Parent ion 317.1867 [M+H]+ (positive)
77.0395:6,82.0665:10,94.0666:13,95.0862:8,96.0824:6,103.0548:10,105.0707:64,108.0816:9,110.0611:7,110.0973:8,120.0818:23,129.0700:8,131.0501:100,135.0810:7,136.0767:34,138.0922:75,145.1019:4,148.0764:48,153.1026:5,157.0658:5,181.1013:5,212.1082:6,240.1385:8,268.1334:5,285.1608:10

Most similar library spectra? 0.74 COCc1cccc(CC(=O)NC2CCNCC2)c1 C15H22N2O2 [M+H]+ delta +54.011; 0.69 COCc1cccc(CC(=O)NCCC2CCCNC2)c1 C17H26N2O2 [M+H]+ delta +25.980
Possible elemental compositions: C15H25FN2O4 (-1.3 ppm), C18H24N2O3 (+2.3 ppm), C13H22F2N6O (-9.1 ppm); 24 CHNOPSFCl formulas within 10 ppm
Molecular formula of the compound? C18H24N2O3
Identify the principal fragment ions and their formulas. 148.0764 C9H10NO+; 138.0922 C8H12NO+; 136.0767 C8H10NO+; 131.0501 C9H7O+; 105.0707 C8H9+
Connectivity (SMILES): COCc1cccc(CC(=O)NC2CCC(=O)NC23CCC3)c1
Name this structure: 2-[3-(methoxymethyl)phenyl]-N-{6-oxo-5-azaspiro[3.5]nonan-9-yl}acetamide
MS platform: Bruker timsTOF Pro 2
Which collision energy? 40 eV
Collision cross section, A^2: 167.4
